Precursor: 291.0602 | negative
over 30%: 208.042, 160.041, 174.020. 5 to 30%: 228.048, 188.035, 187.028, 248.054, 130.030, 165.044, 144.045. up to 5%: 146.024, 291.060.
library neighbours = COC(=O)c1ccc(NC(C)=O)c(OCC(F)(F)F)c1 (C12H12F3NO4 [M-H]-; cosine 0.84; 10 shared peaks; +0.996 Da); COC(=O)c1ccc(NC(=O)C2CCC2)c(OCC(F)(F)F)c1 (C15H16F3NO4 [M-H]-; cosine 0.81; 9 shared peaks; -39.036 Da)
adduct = [M-H]-
formula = C11H11F3N2O4
fragments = 248.054 C10H9F3NO3-, 228.048 C10H8F2NO3-, 208.042 C10H7FNO3-, 188.035 C10H6NO3-, 174.020 C9H4NO3-, 160.041 C9H6NO2-, 146.024 C8H4NO2-, 130.030 C8H4NO-
smiles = COC(=O)c1ccc(NC(N)=O)c(OCC(F)(F)F)c1
instrument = Bruker timsTOF Pro 2
collision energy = 20 eV
ccs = 159.6
